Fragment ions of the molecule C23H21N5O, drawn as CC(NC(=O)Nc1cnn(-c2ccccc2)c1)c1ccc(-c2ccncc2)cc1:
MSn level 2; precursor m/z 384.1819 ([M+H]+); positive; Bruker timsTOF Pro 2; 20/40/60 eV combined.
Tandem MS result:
m/z          intensity    Annotation
--------------------------------------
384.1829     1.00         C23H22N5O+
225.1027     0.79         C14H13N2O+
182.0949     0.45
155.0737     0.34         C11H9N+
184.1000     0.30         C12H12N2+
199.1235     0.25         C13H15N2+
186.0668     0.13         C10H8N3O+
CCS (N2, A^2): 213.5
